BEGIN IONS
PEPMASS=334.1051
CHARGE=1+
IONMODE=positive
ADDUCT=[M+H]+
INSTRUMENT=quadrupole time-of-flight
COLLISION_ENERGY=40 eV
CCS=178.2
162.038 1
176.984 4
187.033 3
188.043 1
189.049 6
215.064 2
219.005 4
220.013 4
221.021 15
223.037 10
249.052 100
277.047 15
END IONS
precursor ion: C16H20N3OS2+
fragments: 277.047 C13H13N2OS2+; 249.052 C12H13N2S2+; 221.021 C10H9N2S2+
formula: C16H19N3OS2
rdbe: 9
groups: amide, thioether, thiophene, pyrimidine
name: N-cyclopropyl-2-{8-thia-4,6-diazatricyclo[7.4.0.0,2,7]trideca-1(9),2,4,6-tetraen-3-ylsulfanyl}propanamide
smiles: CC(Sc1ncnc2sc3c(c12)CCCC3)C(=O)NC1CC1
